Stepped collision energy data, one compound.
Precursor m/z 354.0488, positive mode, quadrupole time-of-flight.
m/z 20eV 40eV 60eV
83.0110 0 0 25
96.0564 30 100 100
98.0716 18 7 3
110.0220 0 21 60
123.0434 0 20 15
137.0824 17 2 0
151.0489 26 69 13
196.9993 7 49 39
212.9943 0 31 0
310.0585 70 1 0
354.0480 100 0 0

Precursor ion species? [M+H]+. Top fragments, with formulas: 310.0585 C9H11F3N5O2S+; 212.9943 C5H4F3N2O2S+; 151.0489 C5H6F3N2+; 98.0716 C4H8N3+; 83.0110 C2H2F3+. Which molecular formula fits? C10H10F3N5O4S. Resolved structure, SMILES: Cn1ncc(NS(=O)(=O)c2cnn(CC(F)(F)F)c2)c1C(=O)O. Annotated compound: 1-methyl-4-[1-(2,2,2-trifluoroethyl)-1H-pyrazole-4-sulfonamido]-1H-pyrazole-5-carboxylic acid.
